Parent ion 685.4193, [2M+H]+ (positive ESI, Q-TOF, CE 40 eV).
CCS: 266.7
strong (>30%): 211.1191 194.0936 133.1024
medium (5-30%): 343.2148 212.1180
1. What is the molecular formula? C19H26N4O2
2. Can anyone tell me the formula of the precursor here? C38H53N8O4+
3. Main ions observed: 343.2148 C19H27N4O2+, 211.1191 C9H15N4O2+, 194.0936 C9H12N3O2+, 133.1024 C10H13+
4. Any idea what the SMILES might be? Cc1cc(C)cc(C(C)NC(=O)N2CCC(c3nc(C)no3)CC2)c1
